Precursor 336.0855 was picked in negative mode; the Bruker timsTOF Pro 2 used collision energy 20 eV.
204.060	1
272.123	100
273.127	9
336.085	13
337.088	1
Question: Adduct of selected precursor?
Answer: [M-H]-
Question: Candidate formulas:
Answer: C15H19N3O2S2 (+2.7 ppm), C10H20ClN7S2 (+5.2 ppm), C14H18F3NO3S (-9.4 ppm); 82 CHNOPSFCl formulas within 10 ppm
Question: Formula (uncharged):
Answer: C15H19N3O2S2
Question: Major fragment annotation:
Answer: 272.123 C15H18N3S-
Question: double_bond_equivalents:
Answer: 8
Question: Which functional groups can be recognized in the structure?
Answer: sulfone, thioether, benzene ring
Question: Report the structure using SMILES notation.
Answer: CCc1ccc(-c2nnc(SCC3(C)CS(=O)(=O)C3)[nH]2)cc1
